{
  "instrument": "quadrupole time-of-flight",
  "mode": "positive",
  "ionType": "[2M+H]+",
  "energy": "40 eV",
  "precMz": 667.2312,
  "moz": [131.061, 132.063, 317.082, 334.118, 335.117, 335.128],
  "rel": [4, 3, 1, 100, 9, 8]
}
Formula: C19H15N3O3
Smiles: Cc1ccc2oc(C(=O)NCc3nc4ccccc4[nH]3)cc(=O)c2c1
